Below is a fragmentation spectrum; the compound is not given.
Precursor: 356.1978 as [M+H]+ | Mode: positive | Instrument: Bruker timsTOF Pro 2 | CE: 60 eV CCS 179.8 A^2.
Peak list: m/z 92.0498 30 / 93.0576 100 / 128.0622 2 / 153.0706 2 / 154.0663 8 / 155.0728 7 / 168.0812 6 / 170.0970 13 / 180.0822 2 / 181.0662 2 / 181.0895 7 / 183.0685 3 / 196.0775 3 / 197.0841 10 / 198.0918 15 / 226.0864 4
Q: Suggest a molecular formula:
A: C20H25N3O3
Q: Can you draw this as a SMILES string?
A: CCN(C)C(=O)C(C)NC(=O)Cc1cccc(OCc2cccnc2)c1
Q: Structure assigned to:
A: N-ethyl-N-methyl-2-(2-{3-[(pyridin-3-yl)methoxy]phenyl}acetamido)propanamide
